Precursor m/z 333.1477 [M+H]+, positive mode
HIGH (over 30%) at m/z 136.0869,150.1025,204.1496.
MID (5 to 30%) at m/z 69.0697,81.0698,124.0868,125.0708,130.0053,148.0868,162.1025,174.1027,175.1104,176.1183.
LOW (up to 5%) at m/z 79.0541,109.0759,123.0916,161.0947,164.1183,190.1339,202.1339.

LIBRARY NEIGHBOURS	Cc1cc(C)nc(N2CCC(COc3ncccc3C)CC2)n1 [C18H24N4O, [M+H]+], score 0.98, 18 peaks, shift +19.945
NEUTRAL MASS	332.1404
FORMULA	C17H21ClN4O
PRECURSOR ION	C17H22ClN4O+
FRAGMENTS	204.1496 C12H18N3+; 176.1183 C10H14N3+; 162.1025 C9H12N3+; 150.1025 C8H12N3+; 136.0869 C7H10N3+
GROUPS	pyridine, piperidine, pyrimidine, aryl chloride
SMILES	CCc1cnc(N2CCC(COc3ccncc3Cl)CC2)nc1
INSTRUMENT	Orbitrap ID-X
COLLISION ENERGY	NCE 60%
